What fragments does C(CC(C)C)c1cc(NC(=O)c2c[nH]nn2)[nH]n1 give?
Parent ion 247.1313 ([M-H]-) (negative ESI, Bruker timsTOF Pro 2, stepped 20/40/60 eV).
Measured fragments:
> 30 % | 178.0988; 247.1313
5–30 % | 121.0276; 164.1191
≤ 5 % | 176.1191; 177.1150
